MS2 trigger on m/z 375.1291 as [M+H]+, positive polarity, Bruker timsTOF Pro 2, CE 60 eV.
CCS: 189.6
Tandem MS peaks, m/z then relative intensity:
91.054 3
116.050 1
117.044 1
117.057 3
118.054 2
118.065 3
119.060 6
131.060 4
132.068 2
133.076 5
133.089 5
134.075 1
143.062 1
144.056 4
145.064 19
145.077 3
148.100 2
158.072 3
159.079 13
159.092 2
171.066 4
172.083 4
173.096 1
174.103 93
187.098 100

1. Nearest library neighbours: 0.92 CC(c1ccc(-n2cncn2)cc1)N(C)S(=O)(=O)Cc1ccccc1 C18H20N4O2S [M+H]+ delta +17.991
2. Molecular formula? C18H19FN4O2S
3. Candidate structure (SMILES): c1ncn(-c2ccc(C(C)N(C)S(=O)(=O)Cc3ccc(F)cc3)cc2)n1
